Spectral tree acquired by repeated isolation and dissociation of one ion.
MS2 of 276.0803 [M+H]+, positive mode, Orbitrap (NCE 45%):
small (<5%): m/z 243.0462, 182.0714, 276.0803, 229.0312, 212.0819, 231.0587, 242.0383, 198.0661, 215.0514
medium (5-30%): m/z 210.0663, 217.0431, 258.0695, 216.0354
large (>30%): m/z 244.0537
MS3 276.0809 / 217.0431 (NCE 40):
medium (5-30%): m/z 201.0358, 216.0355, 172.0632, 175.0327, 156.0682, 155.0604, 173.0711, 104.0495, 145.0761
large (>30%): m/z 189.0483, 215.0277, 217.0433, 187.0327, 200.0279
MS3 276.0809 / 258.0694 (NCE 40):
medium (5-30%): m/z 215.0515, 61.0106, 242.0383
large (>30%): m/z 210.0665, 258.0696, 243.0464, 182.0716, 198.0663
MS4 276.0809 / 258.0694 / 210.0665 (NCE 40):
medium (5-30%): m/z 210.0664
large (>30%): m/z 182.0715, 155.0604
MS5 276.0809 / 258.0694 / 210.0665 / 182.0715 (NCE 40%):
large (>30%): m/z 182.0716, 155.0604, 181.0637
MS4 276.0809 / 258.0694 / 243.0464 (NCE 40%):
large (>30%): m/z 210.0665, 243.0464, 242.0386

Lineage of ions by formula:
C13H14N3O2S+, minus C2H5NO gives C11H9N2OS+
C13H14N3O2S+, minus H2O gives C13H12N3OS+, minus CH4S gives C12H8N3O+, minus CO gives C11H8N3+
C13H14N3O2S+, minus H2O gives C13H12N3OS+, minus CH3 gives C12H9N3OS+
{"formula": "C13H13N3O2S", "smiles": "COc1cc(-c2ccccn2)nc(C=NO)c1SC", "name": "Collismycin A"}
